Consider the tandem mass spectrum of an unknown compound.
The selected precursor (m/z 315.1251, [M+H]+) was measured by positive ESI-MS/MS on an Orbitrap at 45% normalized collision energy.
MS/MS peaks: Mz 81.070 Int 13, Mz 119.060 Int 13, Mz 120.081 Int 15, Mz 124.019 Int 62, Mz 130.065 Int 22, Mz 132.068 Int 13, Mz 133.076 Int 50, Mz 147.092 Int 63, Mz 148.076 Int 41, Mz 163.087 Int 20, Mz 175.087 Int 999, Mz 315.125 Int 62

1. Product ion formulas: 175.087 C10H11N2O+, 147.092 C9H11N2+, 133.076 C8H9N2+, 124.019 C6H3FNO+
2. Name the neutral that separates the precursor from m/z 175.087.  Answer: C6H5FN2O
3. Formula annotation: C16H15FN4O2
4. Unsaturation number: 11
5. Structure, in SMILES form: Fc1cncc(C(=O)NCc2cncc(N3CCCC3=O)c2)c1
